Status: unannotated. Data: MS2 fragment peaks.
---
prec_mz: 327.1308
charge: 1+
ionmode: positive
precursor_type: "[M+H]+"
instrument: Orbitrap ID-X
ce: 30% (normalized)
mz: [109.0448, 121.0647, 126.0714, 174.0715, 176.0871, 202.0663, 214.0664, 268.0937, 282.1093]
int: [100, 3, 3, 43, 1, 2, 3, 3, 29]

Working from [M+H]+: M = 327.1308 - 1.0073 = 326.1235 Da.
Accurate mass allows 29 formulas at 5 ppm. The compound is C19H16F2N2O (+1.4 ppm, 12 rings plus double bonds).
Major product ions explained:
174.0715 C11H9FN+, loss of C8H8FNO
109.0448 C7H6F+, loss of C12H11FN2O; fluorobenzyl
Assign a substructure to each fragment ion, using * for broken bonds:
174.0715 *Cc1cccn1-c1ccc(F)cc1
109.0448 *Cc1ccc(F)cc1
Identified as 2-[1-(4-FLUOROPHENYL)-1H-PYRROL-2-YL]-N-[(4-FLUOROPHENYL)METHYL]ACETAMIDE (C19H16F2N2O); SMILES: O=C(Cc1cccn1-c1ccc(F)cc1)NCc1ccc(F)cc1
